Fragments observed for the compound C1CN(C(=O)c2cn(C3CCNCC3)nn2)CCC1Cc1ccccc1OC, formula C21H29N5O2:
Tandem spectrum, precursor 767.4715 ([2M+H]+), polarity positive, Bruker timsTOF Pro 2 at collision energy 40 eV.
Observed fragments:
moz:384.240, y:100, ann:C21H30N5O2+
moz:273.162, y:3
moz:206.154, y:23, ann:C13H20NO+
moz:204.141, y:3
moz:84.081, y:20, ann:C5H10N+
moz:82.066, y:2, ann:C5H8N+
